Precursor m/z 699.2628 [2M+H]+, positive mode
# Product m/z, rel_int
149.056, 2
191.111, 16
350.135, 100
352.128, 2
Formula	C17H20FN3O2S
Instrument	Bruker timsTOF Pro 2
Collision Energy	40 eV
